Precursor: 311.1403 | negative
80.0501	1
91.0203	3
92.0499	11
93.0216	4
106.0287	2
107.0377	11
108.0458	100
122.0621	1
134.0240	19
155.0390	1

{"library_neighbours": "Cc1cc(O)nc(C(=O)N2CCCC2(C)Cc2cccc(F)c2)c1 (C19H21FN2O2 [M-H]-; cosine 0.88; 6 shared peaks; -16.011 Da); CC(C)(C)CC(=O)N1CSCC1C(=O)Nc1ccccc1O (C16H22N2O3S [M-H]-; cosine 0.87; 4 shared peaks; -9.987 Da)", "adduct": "[M-H]-", "neutral_mass": "312.1474", "formula": "C18H20N2O3", "name": "N-[3-(but-3-en-1-yloxy)phenyl]-2-(4-methyl-2-oxo-1,2-dihydropyridin-1-yl)acetamide", "smiles": "C=CCCOc1cccc(NC(=O)Cn2ccc(C)cc2=O)c1", "instrument": "Bruker timsTOF Pro 2", "collision_energy": "60 eV", "ccs": "185.0"}
